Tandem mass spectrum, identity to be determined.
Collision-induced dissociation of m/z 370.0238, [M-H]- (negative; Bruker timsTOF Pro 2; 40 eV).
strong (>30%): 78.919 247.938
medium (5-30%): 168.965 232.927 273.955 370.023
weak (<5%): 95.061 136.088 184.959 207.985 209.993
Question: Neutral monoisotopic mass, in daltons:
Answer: 371.0303
Question: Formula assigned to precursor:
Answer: C14H17BrN3O2S-
Question: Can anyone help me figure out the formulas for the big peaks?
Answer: 273.955 C9H9BrNO2S-; 247.938 C7H7BrNO2S-; 232.927 C7H6BrO2S-; 168.965 C7H6Br-; 78.919 Br-
Question: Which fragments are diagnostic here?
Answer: 78.919 = bromide
Question: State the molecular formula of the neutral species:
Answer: C14H18BrN3O2S
Question: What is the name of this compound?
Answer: 4-bromo-N-[1-(1,3-dimethyl-1H-pyrazol-4-yl)ethyl]-2-methylbenzene-1-sulfonamide
Question: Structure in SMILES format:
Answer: Cc1cc(Br)ccc1S(=O)(=O)NC(C)c1cn(C)nc1C
